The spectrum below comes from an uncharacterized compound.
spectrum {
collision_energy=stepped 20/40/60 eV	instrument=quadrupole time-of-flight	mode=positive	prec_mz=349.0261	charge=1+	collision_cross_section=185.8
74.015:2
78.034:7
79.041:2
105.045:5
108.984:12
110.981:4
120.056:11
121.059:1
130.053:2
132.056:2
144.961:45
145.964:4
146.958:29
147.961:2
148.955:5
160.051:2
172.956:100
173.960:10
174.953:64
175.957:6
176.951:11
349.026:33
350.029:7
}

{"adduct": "[M+H]+", "neutral_mass": "348.0181", "formula": "C15H10Cl2N4O2", "rdbe": "12", "smiles": "O=C(NCc1nc(-c2ccccn2)no1)c1ccc(Cl)c(Cl)c1"}
